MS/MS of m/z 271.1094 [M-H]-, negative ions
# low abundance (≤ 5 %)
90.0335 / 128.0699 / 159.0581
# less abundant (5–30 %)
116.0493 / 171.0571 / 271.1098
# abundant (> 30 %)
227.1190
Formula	C15H16N2O3
Name	2-[1-(1H-indole-5-carbonyl)pyrrolidin-2-yl]acetic acid
Smiles	O=C(O)CC1CCCN1C(=O)c1ccc2[nH]ccc2c1
Instrument	Bruker timsTOF Pro 2
Collision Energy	20/40/60 eV combined
Ccs	173.9
